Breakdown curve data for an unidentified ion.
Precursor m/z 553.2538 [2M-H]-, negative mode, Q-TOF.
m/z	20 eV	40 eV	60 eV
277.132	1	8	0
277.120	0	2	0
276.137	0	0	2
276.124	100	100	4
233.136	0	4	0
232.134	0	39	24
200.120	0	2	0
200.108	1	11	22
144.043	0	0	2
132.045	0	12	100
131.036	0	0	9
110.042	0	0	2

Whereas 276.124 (C15H18NO4-) is the most intense fragment under gentle conditions, 132.045 (C8H6NO-) prevails under harsh ones.
For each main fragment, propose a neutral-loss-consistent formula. 276.124 C15H18NO4-, 232.134 C14H18NO2-, 200.108 C13H14NO-, 132.045 C8H6NO-
Formula: C15H19NO4
Putative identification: 1-[2-(methoxymethyl)benzoyl]piperidine-3-carboxylic acid
SMILES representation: COCc1ccccc1C(=O)N1CCCC(C(=O)O)C1
